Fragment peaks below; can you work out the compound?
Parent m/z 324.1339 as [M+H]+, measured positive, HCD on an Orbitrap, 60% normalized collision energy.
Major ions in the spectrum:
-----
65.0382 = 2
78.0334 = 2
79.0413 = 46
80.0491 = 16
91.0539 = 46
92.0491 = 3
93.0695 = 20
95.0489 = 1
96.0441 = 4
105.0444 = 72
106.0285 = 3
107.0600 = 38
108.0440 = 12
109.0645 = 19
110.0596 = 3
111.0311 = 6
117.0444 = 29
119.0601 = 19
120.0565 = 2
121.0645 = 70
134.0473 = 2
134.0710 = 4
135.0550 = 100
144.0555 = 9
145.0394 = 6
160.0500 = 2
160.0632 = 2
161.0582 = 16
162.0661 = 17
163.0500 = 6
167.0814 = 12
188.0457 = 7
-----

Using [M+H]+, the arithmetic 324.1339 - 1.0073 gives 323.1266 Da for M.
Candidate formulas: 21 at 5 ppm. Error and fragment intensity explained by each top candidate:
C18H17N3O3 -1.1 ppm, 100%
C13H18ClN7O +1.5 ppm, 99%
C12H18N7O2P +2.1 ppm, 100%
C11H14FN9O2 +3.6 ppm, 100%
C15H18FN3O4 -4.7 ppm, 100%
Equal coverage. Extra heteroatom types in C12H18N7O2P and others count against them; C18H17N3O3 stands (-1.1 ppm, RDBE 12).
Breaking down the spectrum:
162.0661 C8H8N3O+, loss of C10H10O2
121.0645 C8H9O+, loss of C10H9N3O2
119.0601 C7H7N2+, loss of C11H11NO3
117.0444 C7H5N2+, loss of C11H13NO3
109.0645 C7H9O+, loss of C11H9N3O2
105.0444 C6H5N2+, loss of C12H13NO3
93.0695 C7H9+, loss of C11H9N3O3
91.0539 C7H7+, loss of C11H11N3O3; benzyl/tropylium
79.0413 C5H5N+, loss of C13H13N2O3
Parts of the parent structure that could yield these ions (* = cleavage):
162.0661 *Nc1cc(-c2cccnc2)no1
121.0645 *Cc1ccccc1OC
109.0645 *c1ccccc1OC
93.0695 *Cc1ccccc1*
The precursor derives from 3-(2-METHOXYPHENYL)-N-[3-(PYRIDIN-3-YL)-1,2-OXAZOL-5-YL]PROPANAMIDE (C18H17N3O3), SMILES COc1ccccc1CCC(=O)Nc1cc(-c2cccnc2)no1.
